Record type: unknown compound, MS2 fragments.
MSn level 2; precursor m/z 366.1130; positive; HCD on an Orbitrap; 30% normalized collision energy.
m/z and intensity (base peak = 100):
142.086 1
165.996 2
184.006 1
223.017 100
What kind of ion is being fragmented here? [M+H]+
What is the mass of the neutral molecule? 365.1045
Name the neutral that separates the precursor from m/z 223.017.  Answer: C7H13NO2
Based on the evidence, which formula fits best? C16H19N3O5S
How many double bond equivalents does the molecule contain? 9
Does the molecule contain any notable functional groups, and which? ester; amide; methoxy; piperidine; thiophene; pyrimidine
Annotated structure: COC(=O)C1CCN(C(=O)c2cc3c(=O)n(C)c(=O)n(C)c3s2)CC1
